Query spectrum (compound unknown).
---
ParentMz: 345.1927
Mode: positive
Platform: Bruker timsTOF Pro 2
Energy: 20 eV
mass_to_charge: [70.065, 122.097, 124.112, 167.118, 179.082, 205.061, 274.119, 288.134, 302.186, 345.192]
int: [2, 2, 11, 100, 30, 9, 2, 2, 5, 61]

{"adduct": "[M+H]+", "formula": "C18H24N4O3", "smiles": "COc1ccc(-c2noc(NC3CCN(C4CC4)CC3)n2)cc1OC"}
